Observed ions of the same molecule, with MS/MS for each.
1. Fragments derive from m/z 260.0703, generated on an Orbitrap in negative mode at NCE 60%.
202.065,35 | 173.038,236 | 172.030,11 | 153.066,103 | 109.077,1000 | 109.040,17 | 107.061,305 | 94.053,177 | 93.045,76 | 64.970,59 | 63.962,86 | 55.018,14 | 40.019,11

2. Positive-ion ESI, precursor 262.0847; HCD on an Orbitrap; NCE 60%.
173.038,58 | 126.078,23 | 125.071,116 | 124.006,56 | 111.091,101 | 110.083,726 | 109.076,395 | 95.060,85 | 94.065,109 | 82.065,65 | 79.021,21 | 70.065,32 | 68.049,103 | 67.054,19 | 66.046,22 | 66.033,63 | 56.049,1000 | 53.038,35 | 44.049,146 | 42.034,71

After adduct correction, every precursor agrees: 261.0776 from 260.0703 as [M-H]-; 261.0774 from 262.0847 as [M+H]+.
1. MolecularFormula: C9H15N3O4S
2. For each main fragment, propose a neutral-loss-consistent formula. from the [M-H]- precursor, 173.038 C6H9N2O2S-; 109.077 C6H9N2-; 107.061 C6H7N2-; 94.053 C5H6N2-; 63.962 O2S-
3. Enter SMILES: Cc1nn(C)c(C)c1S(=O)(=O)N(C)CC(=O)O
